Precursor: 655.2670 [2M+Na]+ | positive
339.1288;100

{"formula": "C15H19F3N2O2", "instrument": "Bruker timsTOF Pro 2", "collision_energy": "stepped 20/40/60 eV", "ccs": "260.1"}
